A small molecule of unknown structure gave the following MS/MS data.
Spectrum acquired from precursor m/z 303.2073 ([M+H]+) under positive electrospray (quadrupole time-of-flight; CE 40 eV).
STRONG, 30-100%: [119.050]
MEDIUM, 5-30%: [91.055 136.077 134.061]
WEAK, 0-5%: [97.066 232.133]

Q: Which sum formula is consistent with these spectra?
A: C18H26N2O2
Q: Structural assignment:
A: O=C(NCC1CCCCO1)c1cccc(CN2CCCC2)c1
